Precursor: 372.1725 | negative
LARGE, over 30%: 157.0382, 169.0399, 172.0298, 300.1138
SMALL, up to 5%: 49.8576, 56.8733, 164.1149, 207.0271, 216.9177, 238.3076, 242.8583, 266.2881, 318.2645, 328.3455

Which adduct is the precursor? [M-H]-
Candidate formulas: C10H22F3N9O3 (0.0 ppm), C23H23N3O2 (+2.0 ppm), C21H28NO3P (-2.4 ppm), C18H24ClN7 (+4.3 ppm), C13H27N9S2 (-8.9 ppm); 68 CHNOPSFCl formulas within 10 ppm
Formula: C23H23N3O2
Assigned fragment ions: 300.1138 C19H14N3O-, 169.0399 C10H5N2O-
What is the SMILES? c1cc(C)nc2ccc(C(=O)Nc3ccc4c(c3)CCC(=O)N4CCC)cc12
MS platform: Bruker timsTOF Pro 2
Energy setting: 60 eV
CCS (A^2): 214.1
